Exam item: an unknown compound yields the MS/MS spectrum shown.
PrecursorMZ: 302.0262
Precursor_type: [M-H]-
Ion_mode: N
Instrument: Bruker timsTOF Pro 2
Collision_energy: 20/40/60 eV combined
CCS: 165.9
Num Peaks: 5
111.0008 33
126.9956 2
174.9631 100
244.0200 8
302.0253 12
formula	C12H14ClNO4S
groups	carboxylic acid; sulfonamide; benzene ring; aryl chloride
smiles	O=C(O)CN(CC1CC1)S(=O)(=O)c1ccc(Cl)cc1
